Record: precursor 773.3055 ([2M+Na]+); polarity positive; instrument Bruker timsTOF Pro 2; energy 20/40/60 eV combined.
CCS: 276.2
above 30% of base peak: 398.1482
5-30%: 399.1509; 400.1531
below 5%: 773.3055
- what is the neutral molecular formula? C22H21N3O3
- For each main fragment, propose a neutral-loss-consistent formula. 398.1482 C22H21N3NaO3+
